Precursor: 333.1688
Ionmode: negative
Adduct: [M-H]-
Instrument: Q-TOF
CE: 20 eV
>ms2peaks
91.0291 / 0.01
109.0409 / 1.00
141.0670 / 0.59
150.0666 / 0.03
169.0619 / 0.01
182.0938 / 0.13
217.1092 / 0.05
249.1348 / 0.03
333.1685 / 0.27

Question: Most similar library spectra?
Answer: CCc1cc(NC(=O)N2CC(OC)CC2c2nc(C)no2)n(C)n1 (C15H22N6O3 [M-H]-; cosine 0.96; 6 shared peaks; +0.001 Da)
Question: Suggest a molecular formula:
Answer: C15H22N6O3
Question: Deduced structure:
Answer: COC1CC(c2nc(C)no2)N(C(=O)Nc2ccnn2C(C)C)C1
